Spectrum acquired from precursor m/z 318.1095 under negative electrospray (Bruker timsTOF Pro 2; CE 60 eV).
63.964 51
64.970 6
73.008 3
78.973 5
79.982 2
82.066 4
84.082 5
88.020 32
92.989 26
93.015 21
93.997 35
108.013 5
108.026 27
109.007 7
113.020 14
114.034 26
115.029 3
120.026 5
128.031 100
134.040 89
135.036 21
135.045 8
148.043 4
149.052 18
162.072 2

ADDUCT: [M-H]-
FORMULA: C13H19F2N3O2S
FRAGMENTS: 134.040 C8H5FN-; 128.031 C6H4F2N-; 93.997 CH4NO2S-; 88.020 C6H2N-; 63.964 O2S-
GROUPS: aniline nitrogen; sulfonamide; benzene ring; aryl fluoride
SMILES: CNS(=O)(=O)N1CCN(c2ccc(F)cc2F)CCC1C
